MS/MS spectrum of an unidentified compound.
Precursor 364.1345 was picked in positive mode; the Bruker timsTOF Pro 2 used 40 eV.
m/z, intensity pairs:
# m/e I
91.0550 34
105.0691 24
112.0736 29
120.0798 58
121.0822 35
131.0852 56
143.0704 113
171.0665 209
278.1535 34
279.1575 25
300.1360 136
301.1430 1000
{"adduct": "[M+Na]+", "neutral_mass": "341.1449", "precursor_ion": "C20H23NNaO2S+", "fragments": "301.1430 C19H20NNaO+, 300.1360 C19H19NNaO+, 278.1535 C19H20NO+, 171.0665 C9H10NNaO+, 143.0704 C8H10NNa+, 131.0852 C10H11+, 120.0798 C8H10N+, 91.0550 C7H7+", "diagnostic_ions": "91.0550 = benzyl/tropylium", "formula": "C20H23NO2S", "rdbe": "10", "groups": "amide, benzene ring", "smiles": "CS(=O)Cc1cccc(NC(=O)C2CCCc3ccccc32)c1C"}
